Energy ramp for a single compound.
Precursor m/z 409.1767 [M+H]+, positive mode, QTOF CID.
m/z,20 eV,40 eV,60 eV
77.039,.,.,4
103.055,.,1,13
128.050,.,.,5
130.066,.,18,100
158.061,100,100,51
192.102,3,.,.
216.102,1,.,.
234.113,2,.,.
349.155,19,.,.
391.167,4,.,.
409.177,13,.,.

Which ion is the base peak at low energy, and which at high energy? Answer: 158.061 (C10H8NO+) and 130.066 (C9H8N+), respectively.
Neutral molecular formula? C23H24N2O5. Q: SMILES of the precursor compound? COc1cc2c(cc1OC)C(CC(=O)O)N(C(=O)c1cccc3c1ccn3C)CC2. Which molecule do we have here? 2-[6,7-dimethoxy-2-(1-methyl-1H-indole-4-carbonyl)-1,2,3,4-tetrahydroisoquinolin-1-yl]acetic acid.
